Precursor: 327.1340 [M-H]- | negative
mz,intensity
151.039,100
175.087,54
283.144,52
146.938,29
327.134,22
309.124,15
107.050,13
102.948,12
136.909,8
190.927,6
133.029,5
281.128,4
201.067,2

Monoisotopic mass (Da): 328.1423. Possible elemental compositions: C13H20F4N2O3 (+0.8 ppm), C18H20N2O4 (-3.1 ppm), C9H22FN6O4P (-3.5 ppm); 23 CHNOPSFCl formulas within 5 ppm. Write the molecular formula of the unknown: C18H20N2O4. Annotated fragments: 309.124 C18H17N2O3-, 283.144 C17H19N2O2-, 175.087 C10H11N2O-, 151.039 C8H7O3-, 107.050 C7H7O-. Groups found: carboxylic acid, amide, lactam, benzene ring. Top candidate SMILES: O=C(O)C1CC=CCC1C(=O)Nc1ccc(N2CCCC2=O)cc1. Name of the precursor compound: 6-{[4-(2-oxo-1-pyrrolidinyl)anilino]carbonyl}-3-cyclohexene-1-carboxylic acid. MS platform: Orbitrap ID-X. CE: NCE 30.
